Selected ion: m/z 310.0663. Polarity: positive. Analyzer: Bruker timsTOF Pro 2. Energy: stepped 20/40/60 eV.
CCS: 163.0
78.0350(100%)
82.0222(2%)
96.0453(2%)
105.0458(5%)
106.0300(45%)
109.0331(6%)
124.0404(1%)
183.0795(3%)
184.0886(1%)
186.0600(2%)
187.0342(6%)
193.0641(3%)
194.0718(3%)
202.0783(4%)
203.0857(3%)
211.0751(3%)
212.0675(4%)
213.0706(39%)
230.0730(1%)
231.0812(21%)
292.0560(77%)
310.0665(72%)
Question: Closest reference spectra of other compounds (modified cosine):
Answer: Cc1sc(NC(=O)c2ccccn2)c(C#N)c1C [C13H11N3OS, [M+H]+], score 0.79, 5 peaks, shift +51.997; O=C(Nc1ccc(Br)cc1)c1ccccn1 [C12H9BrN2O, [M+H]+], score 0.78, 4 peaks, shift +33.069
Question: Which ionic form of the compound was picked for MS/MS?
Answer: [M+H]+
Question: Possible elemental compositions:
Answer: C10H13F2N3O4S (-1.5 ppm), C13H12FN3O3S (+2.2 ppm), C7H15Cl2F2N5O2 (+6.3 ppm); 66 CHNOPSFCl formulas within 10 ppm
Question: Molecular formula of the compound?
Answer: C13H12FN3O3S
Question: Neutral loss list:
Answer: H2O (water) to 292.0560
Question: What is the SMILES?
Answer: CS(=O)(=O)Nc1cc(NC(=O)c2ccccn2)ccc1F
